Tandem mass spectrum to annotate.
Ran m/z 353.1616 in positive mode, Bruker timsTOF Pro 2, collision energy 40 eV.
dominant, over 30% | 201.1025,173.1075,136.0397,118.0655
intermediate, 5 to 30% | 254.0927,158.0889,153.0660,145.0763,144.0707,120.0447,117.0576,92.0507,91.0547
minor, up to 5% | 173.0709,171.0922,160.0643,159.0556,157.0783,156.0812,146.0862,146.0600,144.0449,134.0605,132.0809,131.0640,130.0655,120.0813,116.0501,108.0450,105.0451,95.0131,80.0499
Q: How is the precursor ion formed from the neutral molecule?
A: [M+H]+
Q: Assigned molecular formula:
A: C19H20N4O3
Q: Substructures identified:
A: amide, lactam, pyridine
Q: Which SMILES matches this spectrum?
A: Cn1cc(C(=O)NC2CC(=O)N(C3CC3)C2c2cccnc2)ccc1=O
